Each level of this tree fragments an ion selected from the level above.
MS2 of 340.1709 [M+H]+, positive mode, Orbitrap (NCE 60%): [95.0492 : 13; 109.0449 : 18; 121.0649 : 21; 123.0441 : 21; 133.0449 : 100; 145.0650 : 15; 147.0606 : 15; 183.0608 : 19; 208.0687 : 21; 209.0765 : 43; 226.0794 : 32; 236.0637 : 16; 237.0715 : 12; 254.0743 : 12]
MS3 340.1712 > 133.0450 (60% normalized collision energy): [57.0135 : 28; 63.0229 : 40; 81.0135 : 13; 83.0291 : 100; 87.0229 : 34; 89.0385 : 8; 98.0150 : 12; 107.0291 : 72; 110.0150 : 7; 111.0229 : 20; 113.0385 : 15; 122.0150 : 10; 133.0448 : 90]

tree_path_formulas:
C21H23FNO2+ -(C12H17NO2)-> C9H6F+
FORMULA	C21H22FNO2
SMILES	COc1ccc2c(c1)C(c1ccc(F)cc1)=C(CN1CCCC1)CO2
